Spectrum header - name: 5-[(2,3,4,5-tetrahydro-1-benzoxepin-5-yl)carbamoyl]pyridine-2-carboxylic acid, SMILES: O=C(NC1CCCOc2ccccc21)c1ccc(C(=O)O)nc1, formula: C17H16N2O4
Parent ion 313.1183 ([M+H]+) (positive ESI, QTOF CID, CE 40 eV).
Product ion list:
S >30% at m/z 147.0810 [C10H11O+].
M 5-30% at m/z 149.0349 [C7H5N2O2+], 121.0401 [C6H5N2O+], 119.0859 [C9H11+], 91.0548 [C7H7+], 78.0344 [C5H4N+].
W <5% at m/z 139.0506 [C6H7N2O2+], 107.0495 [C7H7O+].
CCS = 181.1
